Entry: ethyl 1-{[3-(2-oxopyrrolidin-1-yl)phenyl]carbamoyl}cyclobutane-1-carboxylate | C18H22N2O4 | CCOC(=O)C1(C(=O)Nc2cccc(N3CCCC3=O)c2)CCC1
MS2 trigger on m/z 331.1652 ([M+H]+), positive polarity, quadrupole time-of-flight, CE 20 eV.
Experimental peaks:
99.0443:100[C5H7O2+] 285.1241:89[C16H17N2O3+] 257.0928:74[C14H13N2O3+] 127.0759:48[C7H11O2+] 331.1652:45[C18H23N2O4+] 155.0710:39[C8H11O3+] 203.0823:28[C11H11N2O2+] 313.1553:17[C18H21N2O3+]
CCS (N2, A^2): 181.2
